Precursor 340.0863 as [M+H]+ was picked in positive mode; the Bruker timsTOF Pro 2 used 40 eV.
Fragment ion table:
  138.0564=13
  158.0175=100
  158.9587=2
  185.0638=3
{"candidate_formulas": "C7H17Cl2F2N7O2 (+0.4 ppm), C15H15ClFN3O3 (+1.3 ppm), C11H14ClN9S (+2.6 ppm), C13H11F6N3O (-4.7 ppm), C10H18ClN5O4S (+6.5 ppm); 87 CHNOPSFCl formulas within 10 ppm", "formula": "C15H15ClFN3O3", "fragments": "158.0175 C7H6ClFN+", "rdbe": "9", "groups": "amide, lactam, benzene ring, aryl fluoride, aryl chloride", "smiles": "NC(=O)C1(NC(=O)C2CC(=O)N(c3ccc(Cl)c(F)c3)C2)CC1", "name": "N-(1-carbamoylcyclopropyl)-1-(4-chloro-3-fluorophenyl)-5-oxopyrrolidine-3-carboxamide"}
